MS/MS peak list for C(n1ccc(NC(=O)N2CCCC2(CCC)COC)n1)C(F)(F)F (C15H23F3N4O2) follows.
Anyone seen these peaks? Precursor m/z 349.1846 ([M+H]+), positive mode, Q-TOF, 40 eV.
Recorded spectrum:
mz=81.0710 i=4 assignment=C6H9+
mz=98.0973 i=9 assignment=C6H12N+
mz=109.1023 i=14 assignment=C8H13+
mz=126.1289 i=100 assignment=C8H16N+
mz=158.1551 i=5 assignment=C9H20NO+
mz=166.0597 i=15 assignment=C5H7F3N3+
mz=172.0330 i=5
mz=192.0392 i=66 assignment=C6H5F3N3O+
